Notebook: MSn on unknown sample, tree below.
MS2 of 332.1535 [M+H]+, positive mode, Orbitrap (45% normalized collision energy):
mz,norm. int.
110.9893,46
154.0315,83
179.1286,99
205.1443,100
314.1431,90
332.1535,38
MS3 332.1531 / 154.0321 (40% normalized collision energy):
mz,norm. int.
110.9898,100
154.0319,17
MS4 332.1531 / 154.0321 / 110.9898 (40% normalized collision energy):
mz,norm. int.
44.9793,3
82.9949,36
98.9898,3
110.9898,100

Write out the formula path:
C16H22N5OS+, minus C9H14N4 gives C7H8NOS+, minus C2H5N gives C5H3OS+
Based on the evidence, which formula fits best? C16H21N5OS. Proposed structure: C(CNC(=O)c1cccs1)Nc1cc(N2CCCC2)nc(C)n1.
